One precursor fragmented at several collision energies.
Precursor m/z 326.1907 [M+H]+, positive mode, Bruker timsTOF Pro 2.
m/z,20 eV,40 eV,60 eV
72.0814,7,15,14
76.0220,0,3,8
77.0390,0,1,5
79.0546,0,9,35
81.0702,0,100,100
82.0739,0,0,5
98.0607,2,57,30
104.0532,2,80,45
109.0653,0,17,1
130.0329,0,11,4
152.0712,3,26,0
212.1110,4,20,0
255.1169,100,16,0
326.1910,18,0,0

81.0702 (C6H9+) becomes the base peak at high energy, while 255.1169 (C12H19N2O2S+) holds that role at low energy.
{"formula": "C16H27N3O2S", "smiles": "O=C(NC1CCC(C(=O)N2CCSCC2)CC1)N1CCCC1"}
